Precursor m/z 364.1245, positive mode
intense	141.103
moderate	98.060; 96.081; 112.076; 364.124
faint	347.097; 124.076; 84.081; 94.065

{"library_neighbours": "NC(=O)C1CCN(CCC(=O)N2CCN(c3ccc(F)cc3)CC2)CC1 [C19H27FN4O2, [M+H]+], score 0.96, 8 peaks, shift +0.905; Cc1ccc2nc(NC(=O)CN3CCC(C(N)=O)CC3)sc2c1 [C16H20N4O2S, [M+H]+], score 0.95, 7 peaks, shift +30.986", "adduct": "[M+H]+", "neutral_mass": "363.1165", "candidate_formulas": "C16H18FN5O2S (+1.9 ppm), C11H24F2N3O4PS (-5.8 ppm), C11H25NO10S (-7.4 ppm); 95 CHNOPSFCl formulas within 10 ppm", "formula": "C16H18FN5O2S", "smiles": "NC(=O)C1CCN(Cc2nnc(C(=O)Nc3ccc(F)cc3)s2)CC1", "instrument": "Bruker timsTOF Pro 2", "collision_energy": "stepped 20/40/60 eV", "ccs": "193.3"}
